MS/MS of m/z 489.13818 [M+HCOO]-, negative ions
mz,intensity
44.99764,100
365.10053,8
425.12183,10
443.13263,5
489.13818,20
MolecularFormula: C24H25FO5S. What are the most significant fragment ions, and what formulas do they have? 443.13263 C24H24FO5S-, 425.12183 C24H22FO4S-. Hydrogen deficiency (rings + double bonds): 12. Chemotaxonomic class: Carbohydrates and carbohydrate conjugates. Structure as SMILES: Cc1ccc(C2OC(CO)C(O)C(O)C2O)cc1Cc1ccc(-c2ccc(F)cc2)s1. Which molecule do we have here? Canagliflozin. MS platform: Orbitrap ID-X. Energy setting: NCE 15%.
